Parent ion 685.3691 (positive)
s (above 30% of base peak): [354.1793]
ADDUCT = [2M+Na]+
FORMULA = C18H25N3O3
FRAGMENTS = 354.1793 C18H25N3NaO3+
INSTRUMENT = Bruker timsTOF Pro 2
COLLISION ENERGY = 20/40/60 eV combined
CCS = 252.1
